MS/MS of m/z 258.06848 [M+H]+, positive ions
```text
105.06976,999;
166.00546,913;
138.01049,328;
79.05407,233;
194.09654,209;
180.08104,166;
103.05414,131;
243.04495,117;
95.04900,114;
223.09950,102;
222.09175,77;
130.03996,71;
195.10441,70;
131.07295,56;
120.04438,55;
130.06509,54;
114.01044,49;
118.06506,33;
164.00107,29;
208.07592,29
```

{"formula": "C15H12ClNO", "precursor_ion": "C15H13ClNO+", "fragments": "243.04495 C14H10ClNO+, 223.09950 C15H13NO+, 194.09654 C14H12N+, 180.08104 C13H10N+, 166.00546 C8H5ClNO+, 138.01049 C7H5ClN+, 103.05414 C8H7+, 79.05407 C6H7+", "neutral_losses": "CH3 (a methyl radical) to 243.04495, Cl (a chlorine radical) to 223.09950", "smiles": "c1cc(C2=Nc3ccc(Cl)cc3OC2)ccc1C", "instrument": "Orbitrap ID-X", "collision_energy": "NCE 60%"}
